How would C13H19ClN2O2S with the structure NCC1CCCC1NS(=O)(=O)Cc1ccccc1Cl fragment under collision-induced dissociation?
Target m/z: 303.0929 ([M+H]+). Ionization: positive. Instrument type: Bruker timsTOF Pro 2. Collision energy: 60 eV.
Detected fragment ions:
89.039 : 22.6
90.047 : 8.5
99.000 : 12.9
125.016 : 100.0
CCS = 167.5
